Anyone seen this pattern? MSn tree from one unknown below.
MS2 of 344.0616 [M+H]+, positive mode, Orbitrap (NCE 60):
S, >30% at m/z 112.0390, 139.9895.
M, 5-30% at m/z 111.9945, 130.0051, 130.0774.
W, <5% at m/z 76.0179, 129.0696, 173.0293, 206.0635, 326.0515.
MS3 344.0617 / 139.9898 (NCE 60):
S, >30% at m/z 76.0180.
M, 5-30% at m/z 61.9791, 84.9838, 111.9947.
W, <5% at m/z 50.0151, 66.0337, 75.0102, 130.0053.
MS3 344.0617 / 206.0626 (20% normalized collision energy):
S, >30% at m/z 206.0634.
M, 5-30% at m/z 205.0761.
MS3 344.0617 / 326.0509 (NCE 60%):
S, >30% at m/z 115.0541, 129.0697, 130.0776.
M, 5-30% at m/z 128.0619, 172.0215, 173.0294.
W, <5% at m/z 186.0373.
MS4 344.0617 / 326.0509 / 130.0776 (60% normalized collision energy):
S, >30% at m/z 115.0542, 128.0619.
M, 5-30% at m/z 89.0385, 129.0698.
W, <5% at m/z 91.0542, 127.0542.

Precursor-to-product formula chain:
C17H15ClN3OS+, minus C11H12N2S gives C6H3ClNO+
C17H15ClN3OS+, minus H2O gives C17H13ClN3S+
1. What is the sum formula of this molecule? C17H14ClN3OS
2. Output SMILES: Cc1ccc(-c2csc(NC(=O)c3cccnc3Cl)n2)c(C)c1
